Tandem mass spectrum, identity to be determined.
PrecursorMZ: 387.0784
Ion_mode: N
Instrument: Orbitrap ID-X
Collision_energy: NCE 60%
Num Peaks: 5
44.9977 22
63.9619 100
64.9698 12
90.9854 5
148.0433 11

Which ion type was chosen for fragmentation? [M+HCOO]-. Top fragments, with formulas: 148.0433 C5H10NO2S-; 64.9698 HO2S-; 63.9619 O2S-. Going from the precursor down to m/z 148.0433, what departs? C11H10ClNO3. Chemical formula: C15H19ClN2O3S. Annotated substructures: sulfone, urea, benzene ring, aryl chloride. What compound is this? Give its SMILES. O=C(NC1CCc2c(Cl)cccc21)N1CCCS(=O)(=O)CC1.
